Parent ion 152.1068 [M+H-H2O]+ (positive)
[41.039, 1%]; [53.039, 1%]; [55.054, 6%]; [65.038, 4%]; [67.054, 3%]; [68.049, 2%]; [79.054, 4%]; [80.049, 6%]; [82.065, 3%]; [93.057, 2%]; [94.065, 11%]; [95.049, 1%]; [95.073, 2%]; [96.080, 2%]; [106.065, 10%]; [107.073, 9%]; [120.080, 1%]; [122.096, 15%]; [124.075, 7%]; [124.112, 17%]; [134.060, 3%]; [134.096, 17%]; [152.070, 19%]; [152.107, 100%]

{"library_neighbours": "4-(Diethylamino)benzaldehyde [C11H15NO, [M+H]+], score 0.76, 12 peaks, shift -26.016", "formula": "C9H15NO2", "smiles": "O=C(O)C1CC2CCCCN2C1", "name": "octahydroindolizine-2-carboxylic acid", "instrument": "Orbitrap ID-X, MSn scans merged into one pseudo-MS2", "collision_energy": "merged NCE 20/30/40/60"}
